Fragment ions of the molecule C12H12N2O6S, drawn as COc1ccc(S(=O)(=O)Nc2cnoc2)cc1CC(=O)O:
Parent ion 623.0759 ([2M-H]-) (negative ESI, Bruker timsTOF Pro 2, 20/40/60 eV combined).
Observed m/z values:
311.034[49] <C12H11N2O6S->, 267.045[59] <C11H11N2O4S->, 229.018[16] <C9H9O5S->, 185.028[100] <C8H9O3S->, 137.061[2] <C8H9O2->
CCS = 219.4
